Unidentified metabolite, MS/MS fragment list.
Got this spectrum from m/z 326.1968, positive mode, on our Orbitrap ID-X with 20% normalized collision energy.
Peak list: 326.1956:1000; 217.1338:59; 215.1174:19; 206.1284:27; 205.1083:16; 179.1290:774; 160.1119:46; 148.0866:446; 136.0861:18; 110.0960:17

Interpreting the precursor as [M+H]+ gives M = 326.1968 - 1.0073, i.e. 325.1895 Da.
How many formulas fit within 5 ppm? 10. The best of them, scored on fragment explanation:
C18H31NS2 -0.8 ppm, 4%
C17H27NO5 +1.8 ppm, 4%
C18H23N5O -2.3 ppm, 95%
C10H25ClFN9 -3.1 ppm, 14%
We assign C18H23N5O, which fits the MS/MS peaks best (-2.3 ppm; RDBE = 10).
Fragment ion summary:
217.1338 C13H17N2O+, loss of C5H7N3
179.1290 C9H15N4+, loss of C9H9NO
148.0866 C8H10N3+, loss of C10H14N2O
Annotated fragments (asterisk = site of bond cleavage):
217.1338 *CC(C*)N(C)C(=O)Nc1cc(C)cc(C)c1
179.1290 *N(C)C1CN(c2ccc(C)nn2)C1
148.0866 *C1CN(c2ccc(C)nn2)C1
Pretty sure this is Cc1cc(C)cc(NC(=O)N(C)C2CN(c3ccc(C)nn3)C2)c1 - formula checks out as C18H23N5O.
